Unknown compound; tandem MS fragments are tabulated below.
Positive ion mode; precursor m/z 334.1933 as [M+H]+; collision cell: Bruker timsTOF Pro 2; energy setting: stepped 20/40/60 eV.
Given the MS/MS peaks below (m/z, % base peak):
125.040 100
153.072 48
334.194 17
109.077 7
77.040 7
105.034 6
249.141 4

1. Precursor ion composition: C18H25FN3O2+
2. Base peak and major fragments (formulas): 153.072 C9H10FO+; 125.040 C7H6FO+
3. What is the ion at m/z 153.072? C9H10FO+
4. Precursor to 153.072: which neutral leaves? C9H15N3O
5. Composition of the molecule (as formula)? C18H24FN3O2
6. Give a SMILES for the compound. CCOc1ccc(CNC2CCOC2c2cnn(C)c2C)cc1F
7. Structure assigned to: (2R,3S)-2-(1,5-dimethyl-1H-pyrazol-4-yl)-N-[(4-ethoxy-3-fluorophenyl)methyl]oxolan-3-amine
